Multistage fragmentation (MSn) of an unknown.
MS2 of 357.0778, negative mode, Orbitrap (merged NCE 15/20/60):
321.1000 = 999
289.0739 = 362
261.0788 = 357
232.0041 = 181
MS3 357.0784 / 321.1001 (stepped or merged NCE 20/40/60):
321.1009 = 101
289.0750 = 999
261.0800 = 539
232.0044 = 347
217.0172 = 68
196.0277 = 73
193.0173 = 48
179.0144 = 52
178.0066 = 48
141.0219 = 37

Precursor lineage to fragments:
C16H19Cl2N2O3-, minus ClH gives C16H18ClN2O3-
Question: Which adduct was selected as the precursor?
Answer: [M+Cl]-
Question: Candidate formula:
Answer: C16H19ClN2O3
Question: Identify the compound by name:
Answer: METHYL 8-CHLORO-4-[(3-METHYLBUTYL)AMINO]-2-OXO-1,2-DIHYDROQUINOLINE-3-CARBOXYLATE
Question: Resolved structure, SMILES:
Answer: COC(=O)c1c(NCCC(C)C)c2cccc(Cl)c2[nH]c1=O
